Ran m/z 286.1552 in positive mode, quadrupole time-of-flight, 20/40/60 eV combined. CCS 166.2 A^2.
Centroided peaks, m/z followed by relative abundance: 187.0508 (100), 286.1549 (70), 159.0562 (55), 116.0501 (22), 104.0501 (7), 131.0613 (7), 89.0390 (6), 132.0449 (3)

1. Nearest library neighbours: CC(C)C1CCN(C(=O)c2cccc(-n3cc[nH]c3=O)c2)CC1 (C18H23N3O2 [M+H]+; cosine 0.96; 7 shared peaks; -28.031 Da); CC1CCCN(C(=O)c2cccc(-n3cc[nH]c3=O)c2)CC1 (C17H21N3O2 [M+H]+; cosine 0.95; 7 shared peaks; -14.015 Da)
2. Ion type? [M+H]+
3. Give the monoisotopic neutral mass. 285.1477
4. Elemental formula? C16H19N3O2
5. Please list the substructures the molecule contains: amide; benzene ring; imidazole
6. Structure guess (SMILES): O=C(c1cccc(-n2cc[nH]c2=O)c1)N1CCCCCC1
